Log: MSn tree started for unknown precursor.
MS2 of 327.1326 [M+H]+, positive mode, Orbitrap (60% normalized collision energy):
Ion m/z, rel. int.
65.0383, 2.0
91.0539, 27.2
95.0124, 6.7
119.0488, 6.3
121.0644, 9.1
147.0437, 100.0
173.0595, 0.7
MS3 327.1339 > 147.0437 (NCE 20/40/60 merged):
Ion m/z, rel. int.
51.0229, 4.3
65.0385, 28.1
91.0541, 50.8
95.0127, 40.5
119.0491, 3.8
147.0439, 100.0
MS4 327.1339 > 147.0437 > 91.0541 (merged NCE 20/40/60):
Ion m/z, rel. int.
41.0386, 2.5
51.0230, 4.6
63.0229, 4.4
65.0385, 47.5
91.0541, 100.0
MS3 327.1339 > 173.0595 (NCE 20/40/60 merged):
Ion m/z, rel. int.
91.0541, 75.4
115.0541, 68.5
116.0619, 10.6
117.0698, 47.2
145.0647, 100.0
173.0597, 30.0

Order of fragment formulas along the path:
C18H19N2O4+ -(C9H12N2O2)-> C9H7O2+ -(C2O2)-> C7H7+
1. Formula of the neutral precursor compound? C18H18N2O4
2. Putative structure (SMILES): COc1ccc(CNC(=O)NCc2ccc(-c3ccco3)o2)cc1
